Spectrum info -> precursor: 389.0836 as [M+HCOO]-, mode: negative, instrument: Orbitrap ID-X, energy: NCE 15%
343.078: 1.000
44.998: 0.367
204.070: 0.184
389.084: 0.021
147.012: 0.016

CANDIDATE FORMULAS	C15H19ClFN2O2P (-0.8 ppm), C17H16F4OS (-1.2 ppm), C17H17ClN4S (-2.5 ppm), C14H20N2O4S2 (-3.1 ppm); 49 CHNOPSFCl formulas within 5 ppm
FORMULA	C14H20N2O4S2
RDBE	6
SMILES	c1(CNC(=O)N2CCOC3(CCS(=O)(=O)CC3)C2)cccs1
